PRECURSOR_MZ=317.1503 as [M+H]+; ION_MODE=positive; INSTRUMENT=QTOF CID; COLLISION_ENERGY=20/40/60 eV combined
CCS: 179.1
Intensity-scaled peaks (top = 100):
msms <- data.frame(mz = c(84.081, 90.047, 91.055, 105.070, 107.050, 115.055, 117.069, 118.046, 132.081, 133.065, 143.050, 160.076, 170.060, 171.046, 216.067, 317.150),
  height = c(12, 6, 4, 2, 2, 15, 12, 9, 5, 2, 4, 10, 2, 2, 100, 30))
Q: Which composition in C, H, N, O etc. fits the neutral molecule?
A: C17H20N2O4
Q: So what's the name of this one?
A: 3-({4-[(2R)-2-(hydroxymethyl)pyrrolidine-1-carbonyl]phenyl}methyl)pyrrolidine-2,5-dione
Q: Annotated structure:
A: O=C1CC(Cc2ccc(C(=O)N3CCCC3CO)cc2)C(=O)N1
